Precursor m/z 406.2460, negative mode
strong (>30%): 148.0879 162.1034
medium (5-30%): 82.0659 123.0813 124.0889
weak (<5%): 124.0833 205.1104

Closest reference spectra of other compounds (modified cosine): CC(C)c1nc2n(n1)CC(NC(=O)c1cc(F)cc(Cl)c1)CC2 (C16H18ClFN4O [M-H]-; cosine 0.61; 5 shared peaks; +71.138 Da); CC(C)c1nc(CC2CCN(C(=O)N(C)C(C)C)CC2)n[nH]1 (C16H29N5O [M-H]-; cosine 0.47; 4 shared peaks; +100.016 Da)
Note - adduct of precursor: [M+HCOO]-
Formulas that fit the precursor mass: C19H31N5O2 (+0.1 ppm), C14H31F4N5O (+3.7 ppm), C17H30F3N5 (+6.8 ppm); 12 CHNOPSFCl formulas within 10 ppm
Formula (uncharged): C19H31N5O2
Q: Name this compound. 3-cyclobutoxy-N-[3-(propan-2-yl)-5H,6H,7H,8H-[1,2,4]triazolo[4,3-a]pyridin-6-yl]piperidine-1-carboxamide
Enter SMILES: CC(C)c1nnc2n1CC(NC(=O)N1CCCC(OC3CCC3)C1)CC2
Instrument: Bruker timsTOF Pro 2
Energy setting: 60 eV
Collision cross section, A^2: 205.2
